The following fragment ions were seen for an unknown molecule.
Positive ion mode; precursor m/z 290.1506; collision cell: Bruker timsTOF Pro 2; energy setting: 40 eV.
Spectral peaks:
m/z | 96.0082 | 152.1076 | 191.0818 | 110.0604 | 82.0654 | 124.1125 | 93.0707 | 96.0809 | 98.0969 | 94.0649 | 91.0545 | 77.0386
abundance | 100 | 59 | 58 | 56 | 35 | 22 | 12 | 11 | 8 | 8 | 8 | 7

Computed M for [M+H]+: 290.1506 - 1.0073 = 289.1433
10 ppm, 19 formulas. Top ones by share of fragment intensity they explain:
C8H19N9OS 0.0 ppm, 100%
C15H19N3O3 +2.4 ppm, 100%
C10H20ClN7O +5.3 ppm, 100%
C9H20N7O2P +5.9 ppm, 100%
Candidate C15H19N3O3 preferred (+2.4 ppm, RDBE 8); candidates such as C8H19N9OS achieve the same coverage only with more heteroatom kinds.
Fragment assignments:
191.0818 C10H11N2O2+, loss of C5H9NO
152.1076 C9H14NO+, loss of C6H6N2O2
124.1125 C8H14N+, loss of C7H6N2O3
110.0604 C6H8NO+, loss of C9H12N2O2
96.0082 C4H2NO2+, loss of C11H18N2O
93.0707 C7H9+, loss of C8H11N3O3
82.0654 C5H8N+, loss of C10H12N2O3
Substructures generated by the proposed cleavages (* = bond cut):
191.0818 *CC1CN(C(=O)c2ccon2)CCC1*
110.0604 *CCC(=O)N(*)C1CC1
96.0082 *C(=O)c1ccon1
Our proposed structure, O=C(c1ccon1)N1CCC2C(CCC(=O)N2C2CC2)C1, matches the formula C15H19N3O3.
Caveat: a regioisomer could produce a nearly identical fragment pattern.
